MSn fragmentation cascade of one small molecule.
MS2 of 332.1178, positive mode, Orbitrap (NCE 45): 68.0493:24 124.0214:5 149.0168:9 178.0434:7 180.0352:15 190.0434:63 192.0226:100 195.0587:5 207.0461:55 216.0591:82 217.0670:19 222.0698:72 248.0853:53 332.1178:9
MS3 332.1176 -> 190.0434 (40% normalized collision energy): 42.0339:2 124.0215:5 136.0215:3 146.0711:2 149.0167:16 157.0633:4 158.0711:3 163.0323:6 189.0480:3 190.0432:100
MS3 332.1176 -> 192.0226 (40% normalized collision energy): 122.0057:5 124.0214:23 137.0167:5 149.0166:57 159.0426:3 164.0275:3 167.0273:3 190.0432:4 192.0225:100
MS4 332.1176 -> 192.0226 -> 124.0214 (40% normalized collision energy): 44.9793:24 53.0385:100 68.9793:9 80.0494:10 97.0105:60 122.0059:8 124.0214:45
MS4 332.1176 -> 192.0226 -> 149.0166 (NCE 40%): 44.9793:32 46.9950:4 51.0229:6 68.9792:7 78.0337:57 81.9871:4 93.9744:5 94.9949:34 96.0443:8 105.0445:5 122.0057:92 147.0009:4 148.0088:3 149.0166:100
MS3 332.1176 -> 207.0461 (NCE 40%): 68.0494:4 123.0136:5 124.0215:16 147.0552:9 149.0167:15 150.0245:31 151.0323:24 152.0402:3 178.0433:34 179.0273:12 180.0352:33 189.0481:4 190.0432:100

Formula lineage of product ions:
C15H18N5O2S+ -(C6H10N2O2)-> C9H8N3S+
C15H18N5O2S+ -(C6H9N2O)-> C9H9N3OS+
{"adduct": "[M+H]+", "formula": "C15H17N5O2S", "smiles": "COC1CC(c2nnc(C)o2)N(c2ncnc3sc(C)cc23)C1"}
